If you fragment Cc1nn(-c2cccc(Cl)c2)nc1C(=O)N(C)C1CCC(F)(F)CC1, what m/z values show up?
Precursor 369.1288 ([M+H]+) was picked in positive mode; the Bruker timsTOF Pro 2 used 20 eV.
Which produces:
99.0609:37 220.0278:710 251.0705:999 349.1247:210 369.1301:457
Ion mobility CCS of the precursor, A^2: 186.5
